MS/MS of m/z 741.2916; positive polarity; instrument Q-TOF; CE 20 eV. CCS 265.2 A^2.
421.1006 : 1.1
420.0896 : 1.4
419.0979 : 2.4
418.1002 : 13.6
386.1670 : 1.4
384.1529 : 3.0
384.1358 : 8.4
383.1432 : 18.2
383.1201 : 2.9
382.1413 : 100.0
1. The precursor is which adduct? [2M+Na]+
2. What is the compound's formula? C15H25N3O5S
